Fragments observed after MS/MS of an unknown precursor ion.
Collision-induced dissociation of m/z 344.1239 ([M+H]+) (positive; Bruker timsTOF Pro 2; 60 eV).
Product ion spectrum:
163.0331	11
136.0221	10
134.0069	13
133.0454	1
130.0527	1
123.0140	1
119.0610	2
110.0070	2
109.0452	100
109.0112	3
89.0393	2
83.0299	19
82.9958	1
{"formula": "C18H18FN3OS", "smiles": "CCN(Cc1cccc(F)c1)C(=O)Cn1ccc(-c2ccsc2)n1"}
